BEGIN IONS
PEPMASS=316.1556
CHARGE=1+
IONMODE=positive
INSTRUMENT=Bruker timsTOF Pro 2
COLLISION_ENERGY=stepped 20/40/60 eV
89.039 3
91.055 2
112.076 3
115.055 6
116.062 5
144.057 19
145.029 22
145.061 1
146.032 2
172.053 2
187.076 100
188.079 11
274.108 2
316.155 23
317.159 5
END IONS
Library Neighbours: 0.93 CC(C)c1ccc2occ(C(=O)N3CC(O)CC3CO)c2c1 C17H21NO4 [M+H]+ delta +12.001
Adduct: [M+H]+
Formula: C18H21NO4
Rdbe: 9
Groups: carboxylic acid; amide; benzene ring; piperidine; furan
Smiles: CC(C)c1ccc2occ(C(=O)N3CCC(C(=O)O)CC3)c2c1
